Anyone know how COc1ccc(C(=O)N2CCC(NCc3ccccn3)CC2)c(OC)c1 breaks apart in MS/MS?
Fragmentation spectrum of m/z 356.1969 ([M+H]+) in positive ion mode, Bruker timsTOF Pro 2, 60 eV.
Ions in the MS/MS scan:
77.040; 0.11 | 79.019; 0.03 | 92.026; 0.06 | 94.042; 0.03 | 107.013; 0.10 | 107.050; 0.06 | 109.065; 0.05 | 122.037; 0.40 | 135.045; 0.11 | 150.032; 0.17 | 165.055; 1.00
Ion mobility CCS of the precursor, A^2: 182.6
